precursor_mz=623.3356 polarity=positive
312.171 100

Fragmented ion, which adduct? [2M+H]+
Suggest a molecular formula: C18H21N3O2
Instrument: Bruker timsTOF Pro 2
Collision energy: 20 eV
Collision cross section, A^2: 245.9
